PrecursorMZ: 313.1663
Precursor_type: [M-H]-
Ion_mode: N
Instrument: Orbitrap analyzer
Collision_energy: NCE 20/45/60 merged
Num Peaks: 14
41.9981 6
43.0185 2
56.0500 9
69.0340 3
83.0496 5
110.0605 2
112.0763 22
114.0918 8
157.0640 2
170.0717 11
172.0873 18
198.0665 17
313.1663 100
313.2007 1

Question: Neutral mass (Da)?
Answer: 314.1743
Question: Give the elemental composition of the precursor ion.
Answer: C17H21N4O2-
Question: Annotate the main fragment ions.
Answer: 198.0665 C11H8N3O-; 172.0873 C10H10N3-; 170.0717 C10H8N3-; 114.0918 C6H12NO-; 112.0763 C6H10NO-; 83.0496 C5H7O-; 56.0500 C3H6N-; 41.9981 CNO-
Question: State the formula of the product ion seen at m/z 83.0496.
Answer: C5H7O-
Question: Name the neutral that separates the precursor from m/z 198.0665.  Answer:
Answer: C6H13NO
Question: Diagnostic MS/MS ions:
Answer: 41.9981 = cyanate
Question: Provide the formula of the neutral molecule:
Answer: C17H22N4O2
Question: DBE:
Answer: 9
Question: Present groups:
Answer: alcohol, urea, benzene ring, piperidine, imidazole
Question: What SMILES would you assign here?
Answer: Cn1ccnc1-c1cccc(NC(=O)N2CCCC(CO)C2)c1
